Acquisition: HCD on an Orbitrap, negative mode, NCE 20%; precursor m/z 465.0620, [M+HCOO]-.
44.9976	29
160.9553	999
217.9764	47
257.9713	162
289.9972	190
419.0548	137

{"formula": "C20H18Cl2N2O4", "rdbe": "12", "smiles": "COC(=O)C(Cc1c[nH]c2ccccc12)NC(=O)COc1ccc(Cl)cc1Cl"}
